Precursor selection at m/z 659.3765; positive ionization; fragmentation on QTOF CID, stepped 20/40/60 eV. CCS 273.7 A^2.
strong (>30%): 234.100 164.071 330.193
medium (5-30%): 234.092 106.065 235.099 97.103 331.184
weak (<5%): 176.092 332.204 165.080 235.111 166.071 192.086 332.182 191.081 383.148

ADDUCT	[2M+H]+
NEUTRAL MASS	329.1852
FORMULA	C17H23N5O2
SMILES	CC1CCCCC1OCC(=O)Nc1ccc(Cc2nnn[nH]2)cc1
